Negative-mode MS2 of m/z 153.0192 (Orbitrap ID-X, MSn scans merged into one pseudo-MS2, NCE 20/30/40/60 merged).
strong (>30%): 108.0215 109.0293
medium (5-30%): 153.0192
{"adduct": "[M-H]-", "formula": "C7H6O4", "fragments": "109.0293 C6H5O2-; 108.0215 C6H4O2-", "neutral_losses": "CO2 (carbon dioxide) to 109.0293", "np_class": "Shikimates and Phenylpropanoids; Phenolic acids (C6-C1)", "smiles": "O=C(O)c1cc(O)ccc1O", "name": "2,5-DIHYDROXYBENZOIC ACID"}
